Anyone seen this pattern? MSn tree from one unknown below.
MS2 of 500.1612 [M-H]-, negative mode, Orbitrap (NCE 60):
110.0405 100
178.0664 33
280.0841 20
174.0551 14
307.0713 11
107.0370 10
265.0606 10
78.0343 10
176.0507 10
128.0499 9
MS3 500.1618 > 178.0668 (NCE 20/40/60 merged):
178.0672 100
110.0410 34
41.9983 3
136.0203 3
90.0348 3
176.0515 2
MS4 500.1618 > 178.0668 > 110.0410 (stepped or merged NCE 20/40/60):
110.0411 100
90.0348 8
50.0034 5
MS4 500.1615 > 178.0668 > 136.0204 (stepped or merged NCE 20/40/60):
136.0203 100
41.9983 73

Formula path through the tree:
C28H23FN3O5- -(C18H14N2O4)-> C10H9FNO- -(C4H4O)-> C6H5FN-
C28H23FN3O5- -(C18H14N2O4)-> C10H9FNO- -(C3H6)-> C7H3FNO-
- Elemental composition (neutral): C28H24FN3O5
- Structure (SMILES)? COc1cc2nccc(Oc3ccc(NC(=O)C4(C(=O)Nc5ccc(F)cc5)CC4)cc3)c2cc1OC
- Compound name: Cabozantinib
